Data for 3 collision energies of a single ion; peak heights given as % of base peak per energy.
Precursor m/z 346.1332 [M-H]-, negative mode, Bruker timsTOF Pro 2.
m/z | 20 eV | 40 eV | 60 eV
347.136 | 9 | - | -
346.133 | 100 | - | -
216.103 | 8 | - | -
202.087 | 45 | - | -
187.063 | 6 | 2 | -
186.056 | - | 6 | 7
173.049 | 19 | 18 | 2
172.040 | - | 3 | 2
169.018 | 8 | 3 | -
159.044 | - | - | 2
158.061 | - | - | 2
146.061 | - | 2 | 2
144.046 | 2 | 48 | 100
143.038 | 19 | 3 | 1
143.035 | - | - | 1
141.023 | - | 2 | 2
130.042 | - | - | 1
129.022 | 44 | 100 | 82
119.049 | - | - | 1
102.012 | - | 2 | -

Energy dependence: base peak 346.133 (C18H21ClN3O2-) at low CE -> 144.046 (C9H6NO-) at high CE.
Annotate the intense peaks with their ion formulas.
202.087 C12H12NO2-, 173.049 C7H10ClN2O-, 144.046 C9H6NO-, 143.038 C6H8ClN2-, 129.022 C5H6ClN2-
Neutral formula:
C18H22ClN3O2
Suggested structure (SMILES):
CCOc1ccc(C2CC2NC(=O)Cn2nc(C)c(Cl)c2C)cc1
